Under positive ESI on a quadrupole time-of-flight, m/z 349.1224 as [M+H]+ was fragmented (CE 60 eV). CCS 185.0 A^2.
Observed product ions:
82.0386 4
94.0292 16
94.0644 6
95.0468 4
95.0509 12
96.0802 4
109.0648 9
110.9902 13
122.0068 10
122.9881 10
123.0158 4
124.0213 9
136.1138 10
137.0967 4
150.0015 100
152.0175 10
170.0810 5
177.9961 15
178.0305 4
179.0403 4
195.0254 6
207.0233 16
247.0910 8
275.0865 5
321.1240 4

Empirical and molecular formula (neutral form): C17H20N2O4S. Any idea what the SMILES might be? O=C(c1cnc(-c2ccco2)s1)N1CCC2(CC1)CC(O)CCO2.
